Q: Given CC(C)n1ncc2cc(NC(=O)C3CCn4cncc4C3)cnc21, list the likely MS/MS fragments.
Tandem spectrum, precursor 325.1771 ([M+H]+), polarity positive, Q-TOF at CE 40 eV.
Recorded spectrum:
strong (>30%): 121.077 [C7H9N2+] 283.131 [C14H15N6O+] 325.178 [C17H21N6O+]
medium (5-30%): 81.045 [C4H5N2+] 94.066 [C6H8N+] 104.050 [C7H6N+] 135.067 [C6H7N4+] 149.072 [C8H9N2O+] 255.125 [C14H15N4O+]
weak (<5%): 77.039 119.061 [C7H7N2+] 123.092 [C7H11N2+] 175.099 [C9H11N4+] 177.114 [C9H13N4+] 203.094 [C10H11N4O+]
